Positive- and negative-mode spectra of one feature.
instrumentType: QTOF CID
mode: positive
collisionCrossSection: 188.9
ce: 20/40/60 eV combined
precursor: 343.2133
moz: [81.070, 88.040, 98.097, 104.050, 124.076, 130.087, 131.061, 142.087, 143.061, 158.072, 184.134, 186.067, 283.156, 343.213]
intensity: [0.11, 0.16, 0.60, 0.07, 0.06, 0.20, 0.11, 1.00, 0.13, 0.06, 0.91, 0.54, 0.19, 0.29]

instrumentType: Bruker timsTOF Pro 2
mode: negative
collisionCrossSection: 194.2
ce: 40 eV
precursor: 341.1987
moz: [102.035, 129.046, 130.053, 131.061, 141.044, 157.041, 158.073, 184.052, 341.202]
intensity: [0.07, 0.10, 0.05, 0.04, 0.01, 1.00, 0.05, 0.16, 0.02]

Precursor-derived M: 342.2060 from 343.2133 as [M+H]+, 342.2060 from 341.1987 as [M-H]-.
Question: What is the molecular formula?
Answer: C19H26N4O2
Question: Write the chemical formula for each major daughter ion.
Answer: from the [M-H]- precursor, 184.052 C10H6N3O-; 158.073 C9H8N3-
Question: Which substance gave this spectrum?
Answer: N-(1-phenyl-1H-pyrazol-4-yl)-4-propoxyazepane-1-carboxamide
Question: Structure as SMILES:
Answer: CCCOC1CCCN(C(=O)Nc2cnn(-c3ccccc3)c2)CC1
